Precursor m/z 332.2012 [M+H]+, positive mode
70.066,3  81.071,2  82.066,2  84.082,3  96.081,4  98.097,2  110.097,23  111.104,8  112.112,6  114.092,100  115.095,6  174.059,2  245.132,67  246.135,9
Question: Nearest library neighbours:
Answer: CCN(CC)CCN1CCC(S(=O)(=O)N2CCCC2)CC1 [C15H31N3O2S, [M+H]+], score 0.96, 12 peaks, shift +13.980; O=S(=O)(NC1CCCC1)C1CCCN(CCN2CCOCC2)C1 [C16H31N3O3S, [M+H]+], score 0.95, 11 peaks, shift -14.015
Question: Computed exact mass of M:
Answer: 331.1930
Question: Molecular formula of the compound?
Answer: C15H29N3O3S
Question: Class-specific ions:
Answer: 84.082 = tetrahydropyridinium (piperidine type), 70.066 = pyrrolinium (proline/pyrrolidine immonium)
Question: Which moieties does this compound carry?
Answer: tertiary amine, sulfonamide, piperidine, morpholine, pyrrolidine
Question: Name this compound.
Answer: 4-{2-[4-(pyrrolidine-1-sulfonyl)piperidin-1-yl]ethyl}morpholine
Question: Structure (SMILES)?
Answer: O=S(=O)(C1CCN(CCN2CCOCC2)CC1)N1CCCC1
Question: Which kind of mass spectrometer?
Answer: Bruker timsTOF Pro 2
Question: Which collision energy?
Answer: 40 eV
Question: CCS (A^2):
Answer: 171.9
